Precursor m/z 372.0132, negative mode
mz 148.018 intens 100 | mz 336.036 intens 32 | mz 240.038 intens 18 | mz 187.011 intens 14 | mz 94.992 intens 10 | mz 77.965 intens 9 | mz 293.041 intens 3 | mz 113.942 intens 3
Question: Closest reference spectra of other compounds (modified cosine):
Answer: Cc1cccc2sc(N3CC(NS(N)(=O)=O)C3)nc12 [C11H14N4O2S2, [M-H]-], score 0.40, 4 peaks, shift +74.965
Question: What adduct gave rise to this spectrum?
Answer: [M+Cl]-
Question: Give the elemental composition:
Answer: C8H15N7O2S3
Question: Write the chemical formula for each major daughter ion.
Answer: 336.036 C8H14N7O2S3-, 240.038 C8H10N5S2-, 148.018 C3H6N3O2S-
Question: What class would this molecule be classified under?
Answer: Azoles / Thiazoles
Question: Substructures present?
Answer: sulfonamide, guanidine, thioether, thiazole
Question: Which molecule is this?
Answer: famotidine
Question: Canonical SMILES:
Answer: NC(N)=Nc1nc(CSCCC(N)=NS(N)(=O)=O)cs1
Question: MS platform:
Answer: Orbitrap ID-X
Question: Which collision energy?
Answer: 20% (normalized)
